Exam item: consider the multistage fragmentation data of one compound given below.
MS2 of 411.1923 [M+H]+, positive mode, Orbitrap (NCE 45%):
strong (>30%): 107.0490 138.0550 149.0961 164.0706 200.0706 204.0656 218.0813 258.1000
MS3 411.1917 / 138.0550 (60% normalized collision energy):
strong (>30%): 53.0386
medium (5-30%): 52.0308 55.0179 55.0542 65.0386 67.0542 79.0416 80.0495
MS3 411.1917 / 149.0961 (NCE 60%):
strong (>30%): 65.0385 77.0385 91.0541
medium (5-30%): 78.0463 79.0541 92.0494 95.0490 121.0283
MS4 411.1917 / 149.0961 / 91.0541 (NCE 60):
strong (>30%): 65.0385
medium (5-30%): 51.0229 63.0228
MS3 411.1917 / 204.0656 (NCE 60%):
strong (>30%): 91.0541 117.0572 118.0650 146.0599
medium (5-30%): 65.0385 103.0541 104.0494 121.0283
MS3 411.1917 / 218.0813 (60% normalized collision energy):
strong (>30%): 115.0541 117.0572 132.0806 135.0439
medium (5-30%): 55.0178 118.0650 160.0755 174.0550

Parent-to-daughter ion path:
C23H27N2O5+, minus C16H19NO3 gives C7H8NO2+
C23H27N2O5+, minus C13H14N2O4 gives C10H13O+, minus C3H6O gives C7H7+
C23H27N2O5+, minus C12H17NO2 gives C11H10NO3+
C23H27N2O5+, minus C11H15NO2 gives C12H12NO3+
Composition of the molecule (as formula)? C23H26N2O5. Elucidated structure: c1c(N2CC(CNC(=O)COc3ccc(C(C)C)cc3)CC2=O)ccc2c1OCO2.
